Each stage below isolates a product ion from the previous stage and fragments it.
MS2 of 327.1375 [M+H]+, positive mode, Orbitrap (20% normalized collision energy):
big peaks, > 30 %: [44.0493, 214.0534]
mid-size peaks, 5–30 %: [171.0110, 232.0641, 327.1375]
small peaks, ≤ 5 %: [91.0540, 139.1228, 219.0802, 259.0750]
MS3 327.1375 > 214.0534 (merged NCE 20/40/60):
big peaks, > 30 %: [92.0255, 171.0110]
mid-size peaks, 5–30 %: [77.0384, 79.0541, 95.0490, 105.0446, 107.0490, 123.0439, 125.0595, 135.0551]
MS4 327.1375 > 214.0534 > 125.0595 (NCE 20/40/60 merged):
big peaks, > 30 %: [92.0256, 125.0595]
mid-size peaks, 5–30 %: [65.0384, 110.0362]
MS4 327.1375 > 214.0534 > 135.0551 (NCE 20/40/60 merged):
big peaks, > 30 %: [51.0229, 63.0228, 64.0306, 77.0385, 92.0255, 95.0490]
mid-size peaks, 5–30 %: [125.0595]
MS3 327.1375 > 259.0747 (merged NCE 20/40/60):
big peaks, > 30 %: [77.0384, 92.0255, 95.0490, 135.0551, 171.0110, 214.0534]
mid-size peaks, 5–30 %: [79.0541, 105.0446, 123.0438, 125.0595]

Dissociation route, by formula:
C15H23N2O4S+ -(C6H11NO)-> C9H12NO3S+
C15H23N2O4S+ -(C5H8)-> C10H15N2O4S+
1. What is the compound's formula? C15H22N2O4S
2. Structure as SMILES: COc1ccc(S(=O)(=O)N(C)CC(=O)NC2CCCC2)cc1
